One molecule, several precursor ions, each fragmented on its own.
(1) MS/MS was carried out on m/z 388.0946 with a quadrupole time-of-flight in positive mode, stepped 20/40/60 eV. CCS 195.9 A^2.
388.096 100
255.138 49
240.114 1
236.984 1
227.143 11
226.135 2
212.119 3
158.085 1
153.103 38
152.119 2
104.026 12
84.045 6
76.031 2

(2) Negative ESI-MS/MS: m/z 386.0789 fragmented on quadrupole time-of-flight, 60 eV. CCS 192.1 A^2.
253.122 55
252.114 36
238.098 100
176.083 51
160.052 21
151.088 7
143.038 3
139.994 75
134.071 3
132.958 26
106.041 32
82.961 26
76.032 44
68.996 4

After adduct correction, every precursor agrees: 387.0873 from 388.0946 as [M+H]+; 387.0862 from 386.0789 as [M-H]-.
Formula: C16H16F3N3O3S
Fragments: from the [M+H]+ precursor, 255.138 C15H17N3O+; 227.143 C14H17N3+
Smiles: Cc1cc(NC(=O)c2ccc(S(=O)(=O)C(F)(F)F)cc2)nc(C(C)C)n1
Name: N-[6-methyl-2-(propan-2-yl)pyrimidin-4-yl]-4-trifluoromethanesulfonylbenzamide
